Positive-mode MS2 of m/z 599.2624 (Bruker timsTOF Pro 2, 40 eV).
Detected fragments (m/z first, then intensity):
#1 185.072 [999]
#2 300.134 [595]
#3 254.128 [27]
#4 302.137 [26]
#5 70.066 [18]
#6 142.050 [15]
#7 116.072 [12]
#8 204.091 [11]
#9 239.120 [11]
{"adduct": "[2M+H]+", "neutral_mass": "299.1270", "formula": "C16H17N3O3", "groups": "carboxylic acid; amide; benzene ring; pyrrolidine; pyrazole", "smiles": "Cc1ccccc1-n1cc(C(=O)N2CCCC2C(=O)O)cn1"}
